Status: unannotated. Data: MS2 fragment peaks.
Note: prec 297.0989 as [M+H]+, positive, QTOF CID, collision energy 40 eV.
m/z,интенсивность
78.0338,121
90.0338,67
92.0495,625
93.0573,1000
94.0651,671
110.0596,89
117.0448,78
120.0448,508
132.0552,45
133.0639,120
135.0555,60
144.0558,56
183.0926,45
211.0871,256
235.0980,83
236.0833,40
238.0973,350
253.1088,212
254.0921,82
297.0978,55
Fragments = 94.0651 C6H8N+; 93.0573 C6H7N+; 92.0495 C6H6N+
Formula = C15H12N4O3
Rdbe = 12
Groups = amide, benzene ring, pyridine
Smiles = Cc1ccc(C(=O)Nc2ccc(-c3noc(=O)[nH]3)cc2)cn1
